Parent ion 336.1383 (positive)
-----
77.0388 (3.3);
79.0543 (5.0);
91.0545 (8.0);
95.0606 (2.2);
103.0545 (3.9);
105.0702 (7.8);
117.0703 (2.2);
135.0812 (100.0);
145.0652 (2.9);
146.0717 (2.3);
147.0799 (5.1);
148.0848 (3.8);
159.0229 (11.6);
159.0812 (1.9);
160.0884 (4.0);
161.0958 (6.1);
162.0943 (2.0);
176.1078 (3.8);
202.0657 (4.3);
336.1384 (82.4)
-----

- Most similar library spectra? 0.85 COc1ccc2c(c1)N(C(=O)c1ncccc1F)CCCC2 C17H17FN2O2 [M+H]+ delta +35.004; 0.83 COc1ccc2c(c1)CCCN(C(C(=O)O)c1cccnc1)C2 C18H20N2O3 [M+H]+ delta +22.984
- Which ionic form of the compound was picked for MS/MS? [M+H]+
- Which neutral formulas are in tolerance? C16H19ClFN5 (-0.8 ppm), C16H21N3O3S (+2.0 ppm), C21H18FNO2 (-3.4 ppm), C18H19F2NO3 (-6.8 ppm); 59 CHNOPSFCl formulas within 10 ppm
- Formula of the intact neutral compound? C16H21N3O3S
- Fragmentation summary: 135.0812 C9H11O+; 105.0702 C8H9+; 91.0545 C7H7+
- What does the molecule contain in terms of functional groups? methoxy, aniline nitrogen, sulfonamide, benzene ring, imidazole
- Structure, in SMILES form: COc1ccc2c(c1)N(S(=O)(=O)c1cn(C)c(C)n1)CCCC2
- MS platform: Bruker timsTOF Pro 2
- CE: 20/40/60 eV combined
- CCS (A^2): 169.5
